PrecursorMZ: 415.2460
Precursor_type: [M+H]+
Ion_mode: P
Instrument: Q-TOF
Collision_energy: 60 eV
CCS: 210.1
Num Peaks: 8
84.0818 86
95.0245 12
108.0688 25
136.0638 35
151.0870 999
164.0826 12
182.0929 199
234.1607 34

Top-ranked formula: C21H30N6O3. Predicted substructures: amide; alcohol; aniline nitrogen; piperidine; pyrrolidine; pyrazole. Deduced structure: CC(C)(C)c1cc(C(=O)N2CCCC(n3ncc(N4CCC(O)C4)cc3=O)C2)[nH]n1.
